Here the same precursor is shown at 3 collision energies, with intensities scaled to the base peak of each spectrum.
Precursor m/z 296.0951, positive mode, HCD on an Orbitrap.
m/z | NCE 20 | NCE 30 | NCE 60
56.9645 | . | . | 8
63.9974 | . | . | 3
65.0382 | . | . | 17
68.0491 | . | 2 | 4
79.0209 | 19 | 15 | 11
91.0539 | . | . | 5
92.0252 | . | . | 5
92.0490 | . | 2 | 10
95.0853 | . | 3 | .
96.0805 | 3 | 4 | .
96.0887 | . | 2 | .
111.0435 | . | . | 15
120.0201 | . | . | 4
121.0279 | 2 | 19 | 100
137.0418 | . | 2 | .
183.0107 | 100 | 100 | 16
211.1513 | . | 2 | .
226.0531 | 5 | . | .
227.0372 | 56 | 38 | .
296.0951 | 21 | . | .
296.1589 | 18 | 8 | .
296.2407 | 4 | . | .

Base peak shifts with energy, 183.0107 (C8H7O3S+) first, then 121.0279 (C7H5O2+) at the top of the ramp.
Fragmented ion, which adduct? [M+H]+
Note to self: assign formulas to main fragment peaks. 227.0372 C10H11O4S+; 183.0107 C8H7O3S+; 121.0279 C7H5O2+; 111.0435 C6H7O2+; 65.0382 C5H5+
Formula: C14H17NO4S
Proposed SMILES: CS(=O)(=O)c1ccc(C(=O)N2CCOCC23CC3)cc1
